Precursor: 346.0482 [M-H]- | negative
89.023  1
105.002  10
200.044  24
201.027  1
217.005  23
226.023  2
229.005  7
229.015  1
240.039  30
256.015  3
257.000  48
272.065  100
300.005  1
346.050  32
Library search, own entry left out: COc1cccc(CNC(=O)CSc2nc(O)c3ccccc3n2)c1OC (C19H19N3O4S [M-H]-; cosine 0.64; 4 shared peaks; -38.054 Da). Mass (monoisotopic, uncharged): 347.0551. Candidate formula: C13H12F3N3O3S. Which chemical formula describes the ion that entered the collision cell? C13H11F3N3O3S-. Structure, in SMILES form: CCOC(=O)NC(=O)CSc1nc(C)cc(C(F)(F)F)c1C#N. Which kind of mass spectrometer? Bruker timsTOF Pro 2. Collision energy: 20 eV. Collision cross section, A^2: 175.1.
